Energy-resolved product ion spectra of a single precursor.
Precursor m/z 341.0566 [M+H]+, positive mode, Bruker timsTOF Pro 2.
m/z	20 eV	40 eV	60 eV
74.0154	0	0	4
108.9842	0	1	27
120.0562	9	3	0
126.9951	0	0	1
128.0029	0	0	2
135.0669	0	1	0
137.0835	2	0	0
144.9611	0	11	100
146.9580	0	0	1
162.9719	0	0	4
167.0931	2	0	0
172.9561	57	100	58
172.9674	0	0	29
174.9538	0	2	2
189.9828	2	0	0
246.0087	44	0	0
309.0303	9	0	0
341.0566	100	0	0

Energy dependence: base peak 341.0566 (C14H15Cl2N4O2+) at low CE -> 144.9611 (C6H3Cl2+) at high CE.
Q: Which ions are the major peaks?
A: 246.0087 C10H10Cl2NO2+, 172.9561 C7H3Cl2O+, 144.9611 C6H3Cl2+, 108.9842 C6H2Cl+
Q: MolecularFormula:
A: C14H14Cl2N4O2
Q: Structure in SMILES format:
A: COC1CC(c2ncn[nH]2)N(C(=O)c2cccc(Cl)c2Cl)C1
